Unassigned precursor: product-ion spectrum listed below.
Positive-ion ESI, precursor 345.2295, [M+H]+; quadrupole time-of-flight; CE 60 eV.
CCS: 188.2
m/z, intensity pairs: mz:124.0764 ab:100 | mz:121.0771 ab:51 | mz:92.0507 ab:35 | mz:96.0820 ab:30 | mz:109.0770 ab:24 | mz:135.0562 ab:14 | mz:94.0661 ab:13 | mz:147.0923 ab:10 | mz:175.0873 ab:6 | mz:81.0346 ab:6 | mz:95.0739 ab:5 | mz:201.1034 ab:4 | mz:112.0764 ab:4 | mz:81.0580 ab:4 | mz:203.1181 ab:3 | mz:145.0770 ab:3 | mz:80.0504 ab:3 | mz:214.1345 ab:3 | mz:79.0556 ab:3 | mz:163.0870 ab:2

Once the [M+H]+ adduct is accounted for, M = 345.2295 - 1.0073 = 344.2222 Da.
Searched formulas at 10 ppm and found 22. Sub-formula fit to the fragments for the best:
C19H28N4O2 +2.9 ppm, 100%
C12H25FN10O +7.4 ppm, 96%
C14H26F2N8 -7.6 ppm, 95%
Assigned: C19H28N4O2; ppm error +2.9; rings + double bonds 8.
Subformula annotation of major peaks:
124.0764 C7H10NO+, loss of C12H19N3O
121.0771 C7H9N2+, loss of C12H20N2O2
109.0770 C6H9N2+, loss of C13H20N2O2
96.0820 C6H10N+, loss of C13H19N3O2
92.0507 C6H6N+, loss of C13H23N3O2
Substructures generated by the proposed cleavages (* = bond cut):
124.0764 *CC(=O)NC(C)C1CC1
109.0770 *Nc1cccc(C)n1
96.0820 *CN1CCCC(*)C1
92.0507 *c1cccc(C)n1
Record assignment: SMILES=C(=O)(CN1CCCC(C(=O)Nc2cccc(C)n2)C1)NC(C)C1CC1; formula=C19H28N4O2
